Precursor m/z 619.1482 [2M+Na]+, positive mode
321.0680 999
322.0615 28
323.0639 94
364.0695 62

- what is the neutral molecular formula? C13H15FN2O3S
- Write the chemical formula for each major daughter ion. 321.0680 C13H15FN2NaO3S+
- Instrument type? Bruker timsTOF Pro 2
- Which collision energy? 40 eV
- CCS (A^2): 243.5
